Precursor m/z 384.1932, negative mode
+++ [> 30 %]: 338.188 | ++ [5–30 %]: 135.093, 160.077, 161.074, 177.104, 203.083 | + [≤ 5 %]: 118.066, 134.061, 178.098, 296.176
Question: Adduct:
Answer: [M+HCOO]-
Question: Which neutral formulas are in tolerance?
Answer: C11H27FN7O2P (+0.6 ppm), C20H25N3O2 (+0.9 ppm), C17H26FN3O3 (-2.4 ppm), C19H30ClNO2 (-4.5 ppm), C15H31FNO4P (-7.3 ppm); 29 CHNOPSFCl formulas within 10 ppm
Question: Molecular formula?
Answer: C20H25N3O2
Question: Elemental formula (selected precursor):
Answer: C21H26N3O4-
Question: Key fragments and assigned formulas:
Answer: 338.188 C20H24N3O2-; 177.104 C10H13N2O-; 160.077 C10H10NO-
Question: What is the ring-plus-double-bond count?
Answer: 10
Question: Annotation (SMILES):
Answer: CC(=O)Nc1cccc(C(C)NC(=O)NC(C)c2ccc(C)cc2)c1
Question: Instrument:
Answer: Bruker timsTOF Pro 2
Question: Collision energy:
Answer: 20/40/60 eV combined
Question: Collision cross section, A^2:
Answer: 192.9
